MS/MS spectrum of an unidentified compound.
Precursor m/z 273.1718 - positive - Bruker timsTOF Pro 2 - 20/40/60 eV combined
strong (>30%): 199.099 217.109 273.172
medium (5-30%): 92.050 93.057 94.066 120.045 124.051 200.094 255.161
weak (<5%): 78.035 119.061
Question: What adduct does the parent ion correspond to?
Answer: [M+H]+
Question: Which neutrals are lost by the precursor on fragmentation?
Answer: H2O (water) to 255.161
Question: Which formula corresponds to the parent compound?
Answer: C15H20N4O
Question: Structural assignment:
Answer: CCC(C)n1nc(NC(=O)c2cncc(C)c2)cc1C
